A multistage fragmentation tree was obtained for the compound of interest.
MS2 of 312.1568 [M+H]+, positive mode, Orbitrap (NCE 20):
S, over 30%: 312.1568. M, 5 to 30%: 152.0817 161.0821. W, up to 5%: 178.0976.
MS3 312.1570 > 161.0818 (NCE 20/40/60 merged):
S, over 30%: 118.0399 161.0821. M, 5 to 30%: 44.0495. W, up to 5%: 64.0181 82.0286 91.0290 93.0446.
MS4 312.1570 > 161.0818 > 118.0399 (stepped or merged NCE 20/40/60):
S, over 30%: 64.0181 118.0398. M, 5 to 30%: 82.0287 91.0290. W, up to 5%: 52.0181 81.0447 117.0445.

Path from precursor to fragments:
C15H18N7O+ -(C7H9N3O)-> C8H9N4+ -(C2H5N)-> C6H4N3+
- Assigned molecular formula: C15H17N7O
- Identify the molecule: 4-methoxy-2-(4-{7H-pyrrolo[2,3-d]pyrimidin-4-yl}piperazin-1-yl)pyrimidine
- Write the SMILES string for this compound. COc1ccnc(N2CCN(c3ncnc4[nH]ccc34)CC2)n1
